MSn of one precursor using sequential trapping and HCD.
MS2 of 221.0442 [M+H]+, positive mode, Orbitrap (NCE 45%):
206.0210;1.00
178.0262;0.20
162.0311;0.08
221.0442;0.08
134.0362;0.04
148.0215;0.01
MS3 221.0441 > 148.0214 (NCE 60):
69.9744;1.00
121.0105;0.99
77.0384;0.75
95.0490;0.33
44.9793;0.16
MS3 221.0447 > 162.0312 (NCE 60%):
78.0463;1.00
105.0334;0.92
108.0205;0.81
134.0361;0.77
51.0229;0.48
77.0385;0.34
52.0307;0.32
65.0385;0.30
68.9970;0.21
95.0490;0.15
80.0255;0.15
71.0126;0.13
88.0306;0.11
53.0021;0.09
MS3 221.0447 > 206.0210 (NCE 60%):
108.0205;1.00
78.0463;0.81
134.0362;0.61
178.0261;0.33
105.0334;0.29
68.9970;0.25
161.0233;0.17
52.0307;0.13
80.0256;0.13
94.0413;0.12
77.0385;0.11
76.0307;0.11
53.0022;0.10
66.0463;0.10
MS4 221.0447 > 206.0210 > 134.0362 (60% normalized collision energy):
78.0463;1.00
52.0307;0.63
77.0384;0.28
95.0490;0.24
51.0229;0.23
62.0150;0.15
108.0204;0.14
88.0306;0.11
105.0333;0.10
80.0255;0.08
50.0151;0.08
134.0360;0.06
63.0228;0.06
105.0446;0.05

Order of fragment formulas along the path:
C11H9O5+ -(C2H3O2)-> C9H6O3+
C11H9O5+ -(CH3)-> C10H6O5+ -(C2O3)-> C8H6O2+
Question: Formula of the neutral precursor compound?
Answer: C11H8O5
Question: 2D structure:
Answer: COc1cccc2oc(C(=O)O)cc(=O)c12
Question: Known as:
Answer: 5-METHOXY-4-OXO-4H-CHROMENE-2-CARBOXYLIC ACID
